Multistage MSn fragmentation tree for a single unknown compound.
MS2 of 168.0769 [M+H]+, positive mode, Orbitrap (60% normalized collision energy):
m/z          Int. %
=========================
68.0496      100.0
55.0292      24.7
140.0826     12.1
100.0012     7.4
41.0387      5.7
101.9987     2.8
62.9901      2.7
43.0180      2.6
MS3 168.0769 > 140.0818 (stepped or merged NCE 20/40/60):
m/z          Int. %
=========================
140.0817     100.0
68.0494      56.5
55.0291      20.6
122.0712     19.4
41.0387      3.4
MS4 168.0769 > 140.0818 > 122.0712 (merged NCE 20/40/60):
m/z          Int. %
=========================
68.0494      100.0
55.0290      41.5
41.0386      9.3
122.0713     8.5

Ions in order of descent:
C7H10N3O2+ -(CO)-> C6H10N3O+ -(H2O)-> C6H8N3+
Question: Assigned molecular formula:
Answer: C7H9N3O2
Question: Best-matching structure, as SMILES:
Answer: O=C(O)Cc1nc(C2CC2)n[nH]1
